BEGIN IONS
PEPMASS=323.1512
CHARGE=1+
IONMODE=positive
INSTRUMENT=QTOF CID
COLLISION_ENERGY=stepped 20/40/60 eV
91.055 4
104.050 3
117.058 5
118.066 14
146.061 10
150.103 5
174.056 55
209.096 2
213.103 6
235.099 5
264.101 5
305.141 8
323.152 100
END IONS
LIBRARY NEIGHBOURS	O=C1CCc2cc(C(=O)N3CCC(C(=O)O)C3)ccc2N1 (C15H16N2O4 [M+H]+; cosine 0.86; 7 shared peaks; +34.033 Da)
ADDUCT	[M+H]+
FORMULA	C18H18N4O2
PRECURSOR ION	C18H19N4O2+
SMILES	O=C1CCc2cc(C(=O)Nc3cnccc3NC3CC3)ccc2N1
